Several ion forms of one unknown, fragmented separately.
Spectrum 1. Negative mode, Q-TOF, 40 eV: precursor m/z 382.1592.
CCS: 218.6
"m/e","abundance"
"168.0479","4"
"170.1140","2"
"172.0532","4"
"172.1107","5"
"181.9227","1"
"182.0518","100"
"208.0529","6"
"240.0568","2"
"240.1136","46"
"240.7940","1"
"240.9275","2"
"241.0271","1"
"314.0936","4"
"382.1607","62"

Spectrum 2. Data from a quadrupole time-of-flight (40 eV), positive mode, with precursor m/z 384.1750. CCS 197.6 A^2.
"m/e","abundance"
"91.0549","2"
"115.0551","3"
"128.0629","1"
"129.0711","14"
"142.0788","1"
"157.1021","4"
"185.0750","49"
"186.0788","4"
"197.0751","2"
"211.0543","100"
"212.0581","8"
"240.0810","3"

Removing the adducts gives 383.1665 from 382.1592 as [M-H]-, 383.1677 from 384.1750 as [M+H]+.
Which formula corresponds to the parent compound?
C21H25N3O2S
Q: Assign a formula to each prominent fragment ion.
from the [M+H]+ precursor, 185.0750 C8H13N2OS+, 157.1021 C12H13+, 129.0711 C10H9+
SMILES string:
O=C(Nc1ncc(C2CCOCC2)s1)N1CC2(CCC2)C1c1ccccc1
